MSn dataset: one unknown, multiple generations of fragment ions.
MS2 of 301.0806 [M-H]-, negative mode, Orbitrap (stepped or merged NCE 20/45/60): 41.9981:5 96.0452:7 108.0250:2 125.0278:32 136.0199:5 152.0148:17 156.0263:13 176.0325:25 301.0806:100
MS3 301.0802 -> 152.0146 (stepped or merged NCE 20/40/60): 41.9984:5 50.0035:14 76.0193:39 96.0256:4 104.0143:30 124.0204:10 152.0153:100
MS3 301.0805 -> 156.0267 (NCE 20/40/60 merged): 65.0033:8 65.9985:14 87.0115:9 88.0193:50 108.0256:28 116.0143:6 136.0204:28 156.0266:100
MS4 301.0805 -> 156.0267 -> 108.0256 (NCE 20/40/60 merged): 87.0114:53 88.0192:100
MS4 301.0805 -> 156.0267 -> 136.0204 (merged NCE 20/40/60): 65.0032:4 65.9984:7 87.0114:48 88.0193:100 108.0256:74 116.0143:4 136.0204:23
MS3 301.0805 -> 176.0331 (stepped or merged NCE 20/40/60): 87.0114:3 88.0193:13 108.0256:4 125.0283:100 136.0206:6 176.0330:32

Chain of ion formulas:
C13H12F3N2O3- -(C6H8FNO2)-> C7H4F2NO- -(CHFO)-> C6H3FN-
C13H12F3N2O3- -(C6H8FNO2)-> C7H4F2NO- -(FH)-> C7H3FNO-
C13H12F3N2O3- -(C6H7NO2)-> C7H5F3NO-
formula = C13H13F3N2O3
smiles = Fc1cc(NC(=O)C2CCCC(=O)N2)ccc1OC(F)F
